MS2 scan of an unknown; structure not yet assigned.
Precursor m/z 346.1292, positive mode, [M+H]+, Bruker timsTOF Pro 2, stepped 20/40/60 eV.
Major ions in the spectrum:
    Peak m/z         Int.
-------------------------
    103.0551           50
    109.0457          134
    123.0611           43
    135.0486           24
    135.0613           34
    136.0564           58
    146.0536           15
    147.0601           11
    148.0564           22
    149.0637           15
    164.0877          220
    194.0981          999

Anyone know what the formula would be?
C14H15F4N5O
Enter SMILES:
Fc1ccccc1C1CN(Cc2nnnn2CC(F)(F)F)CCO1
